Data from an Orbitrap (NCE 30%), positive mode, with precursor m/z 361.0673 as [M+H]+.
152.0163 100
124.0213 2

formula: C17H16N2O3S2
fragments: 152.0163 C7H6NOS+
groups: amide; alcohol; thioether; pyridine; furan; thiophene
smiles: CSc1ncccc1C(=O)NCC(O)(c1ccoc1)c1cccs1
